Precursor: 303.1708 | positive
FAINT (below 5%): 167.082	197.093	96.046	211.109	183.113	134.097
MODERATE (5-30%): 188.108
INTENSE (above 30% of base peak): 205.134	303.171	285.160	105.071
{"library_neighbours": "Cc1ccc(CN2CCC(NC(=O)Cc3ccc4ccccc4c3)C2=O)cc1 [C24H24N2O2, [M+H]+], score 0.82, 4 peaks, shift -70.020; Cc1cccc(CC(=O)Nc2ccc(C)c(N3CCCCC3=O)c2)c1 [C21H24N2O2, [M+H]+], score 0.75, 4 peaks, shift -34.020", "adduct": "[M+H]+", "formula": "C17H22N2O3", "groups": "amide, lactam, benzene ring", "smiles": "Cc1ccc(CN2CCC(NC(=O)C3CCOC3)C2=O)cc1", "instrument": "Bruker timsTOF Pro 2", "collision_energy": "20 eV", "ccs": "174.6"}
